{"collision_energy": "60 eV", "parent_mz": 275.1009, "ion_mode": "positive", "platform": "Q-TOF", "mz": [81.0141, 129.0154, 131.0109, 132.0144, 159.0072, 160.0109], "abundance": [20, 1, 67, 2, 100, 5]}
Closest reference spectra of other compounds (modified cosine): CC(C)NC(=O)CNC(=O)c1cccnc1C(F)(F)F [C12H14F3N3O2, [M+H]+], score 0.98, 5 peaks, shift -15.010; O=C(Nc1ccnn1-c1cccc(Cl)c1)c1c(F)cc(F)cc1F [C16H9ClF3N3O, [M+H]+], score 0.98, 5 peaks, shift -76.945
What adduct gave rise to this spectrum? [M+H]+
Which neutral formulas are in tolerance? C12H13F3N2O2 (+2.6 ppm), C17H16ClF (+4.3 ppm), C7H16F2N4O3S (+9.1 ppm); 28 CHNOPSFCl formulas within 10 ppm
Give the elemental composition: C12H13F3N2O2
Top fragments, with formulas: 159.0072 C7H2F3O+; 131.0109 C6H2F3+
Sum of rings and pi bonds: 6
Substructure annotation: amide; primary amine; benzene ring; morpholine; aryl fluoride
SMILES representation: NCC1CN(C(=O)c2c(F)cc(F)cc2F)CCO1
Any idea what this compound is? 1-[4-(2,4,6-trifluorobenzoyl)morpholin-2-yl]methanamine
